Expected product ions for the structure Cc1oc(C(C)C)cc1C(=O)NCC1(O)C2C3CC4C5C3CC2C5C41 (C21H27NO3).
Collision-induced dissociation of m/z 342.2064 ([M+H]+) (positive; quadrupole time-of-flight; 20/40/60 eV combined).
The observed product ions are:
79.055|2.4 C6H7+
81.070|2.1 C6H9+
91.055|5.8 C7H7+
109.065|2.0 C7H9O+
129.071|4.5 C10H9+
142.078|3.2 C11H10+
151.076|76.6 C9H11O2+
157.102|16.5 C12H13+
168.103|6.0 C9H14NO2+
324.197|100.0 C21H26NO2+
342.207|3.5 C21H28NO3+
